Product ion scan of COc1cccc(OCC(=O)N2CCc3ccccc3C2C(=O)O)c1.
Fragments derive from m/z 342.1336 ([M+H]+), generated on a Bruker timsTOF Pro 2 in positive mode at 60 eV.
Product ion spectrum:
mz = [77.0385, 132.0812, 92.0260, 107.0496, 117.0703, 105.0703, 109.0650, 130.0654]
intensity = [100, 63, 58, 54, 31, 14, 14, 13]
